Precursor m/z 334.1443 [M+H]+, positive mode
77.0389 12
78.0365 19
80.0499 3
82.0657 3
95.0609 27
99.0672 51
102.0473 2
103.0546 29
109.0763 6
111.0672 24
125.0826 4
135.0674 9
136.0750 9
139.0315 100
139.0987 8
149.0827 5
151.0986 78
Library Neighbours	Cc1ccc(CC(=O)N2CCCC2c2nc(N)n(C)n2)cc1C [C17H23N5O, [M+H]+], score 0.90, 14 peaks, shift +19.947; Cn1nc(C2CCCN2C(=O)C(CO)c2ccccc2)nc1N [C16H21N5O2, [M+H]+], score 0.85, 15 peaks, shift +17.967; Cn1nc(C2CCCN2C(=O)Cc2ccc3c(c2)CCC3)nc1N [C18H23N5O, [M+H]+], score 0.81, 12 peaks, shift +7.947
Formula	C16H20ClN5O
Fragments	151.0986 C7H11N4+, 139.0987 C6H11N4+, 139.0315 C8H8Cl+, 135.0674 C6H7N4+, 111.0672 C4H7N4+, 103.0546 C8H7+, 99.0672 C3H7N4+, 77.0389 C6H5+
Groups	amide; benzene ring; pyrrolidine; aryl chloride
Smiles	Cc1cccc(CC(=O)N2CCCC2c2nc(N)n(C)n2)c1Cl
Name	1-[2-(5-amino-1-methyl-1H-1,2,4-triazol-3-yl)pyrrolidin-1-yl]-2-(2-chloro-3-methylphenyl)ethan-1-one
Instrument	Bruker timsTOF Pro 2
Collision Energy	60 eV
